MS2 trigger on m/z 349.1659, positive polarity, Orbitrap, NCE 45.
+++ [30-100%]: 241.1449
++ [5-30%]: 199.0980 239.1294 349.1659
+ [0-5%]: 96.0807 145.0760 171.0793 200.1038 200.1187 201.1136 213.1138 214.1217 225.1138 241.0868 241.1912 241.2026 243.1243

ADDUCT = [M+H]+
CANDIDATE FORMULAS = C20H20N4O2 (0.0 ppm), C10H18F2N10O2 (+1.1 ppm), C17H21FN4O3 (-3.3 ppm), C10H26FN4O6P (+3.5 ppm), C19H24O6 (+3.8 ppm); 31 CHNOPSFCl formulas within 5 ppm
FORMULA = C20H20N4O2
FRAGMENTS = 241.1449 C14H17N4+, 239.1294 C14H15N4+, 225.1138 C13H13N4+, 199.0980 C11H11N4+
GROUPS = benzene ring, pyridine, pyrimidine
SMILES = Cc1cc(N(C)CC2COc3ccccc3O2)nc(-c2cccnc2)n1
